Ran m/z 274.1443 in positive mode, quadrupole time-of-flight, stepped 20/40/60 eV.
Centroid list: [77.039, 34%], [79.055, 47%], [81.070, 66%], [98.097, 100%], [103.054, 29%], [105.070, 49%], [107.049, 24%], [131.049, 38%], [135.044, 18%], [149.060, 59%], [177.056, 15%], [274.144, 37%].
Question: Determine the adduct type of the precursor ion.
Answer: [M+H]+
Question: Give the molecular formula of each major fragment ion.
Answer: 149.060 C9H9O2+, 98.097 C6H12N+, 81.070 C6H9+
Question: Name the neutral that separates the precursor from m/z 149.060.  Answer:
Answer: C7H11NO
Question: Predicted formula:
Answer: C16H19NO3
Question: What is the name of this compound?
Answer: 4-(2-{[(cyclopent-3-en-1-yl)methyl]carbamoyl}ethyl)benzoic acid
Question: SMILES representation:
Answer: O=C(CCc1ccc(C(=O)O)cc1)NCC1CC=CC1
